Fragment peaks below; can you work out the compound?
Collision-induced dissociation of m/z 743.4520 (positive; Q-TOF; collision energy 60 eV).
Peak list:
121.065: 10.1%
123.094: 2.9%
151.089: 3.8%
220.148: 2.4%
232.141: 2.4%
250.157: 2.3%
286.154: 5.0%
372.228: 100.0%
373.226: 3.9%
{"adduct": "[2M+H]+", "formula": "C21H29N3O3", "smiles": "COc1ccc(CN(C(=O)c2ccnc(N(C)C)c2)C(CO)C(C)C)cc1", "name": "2-(dimethylamino)-N-[(2S)-1-hydroxy-3-methylbutan-2-yl]-N-[(4-methoxyphenyl)methyl]pyridine-4-carboxamide"}
